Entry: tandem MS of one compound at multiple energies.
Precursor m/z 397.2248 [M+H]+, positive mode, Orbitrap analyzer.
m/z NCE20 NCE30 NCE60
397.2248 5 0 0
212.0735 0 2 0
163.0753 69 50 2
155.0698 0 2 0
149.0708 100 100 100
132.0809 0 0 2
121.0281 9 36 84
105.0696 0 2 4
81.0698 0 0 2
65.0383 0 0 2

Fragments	163.0753 C10H11O2+, 149.0708 C8H9N2O+, 121.0281 C7H5O2+
Formula	C22H28N4O3
Smiles	CC(C)Oc1ccc(C(=O)N2CCN(C(=O)c3cnn4c3CCCC4)CC2)cc1
